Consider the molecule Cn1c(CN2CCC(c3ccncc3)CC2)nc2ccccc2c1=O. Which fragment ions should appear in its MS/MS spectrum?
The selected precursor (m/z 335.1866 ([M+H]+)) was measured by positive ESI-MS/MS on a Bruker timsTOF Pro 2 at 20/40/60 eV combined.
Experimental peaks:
strong (>30%): 175.1237
medium (5-30%): 70.0655 117.0579 130.0665 132.0809 335.1852
Ion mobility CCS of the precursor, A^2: 210.4
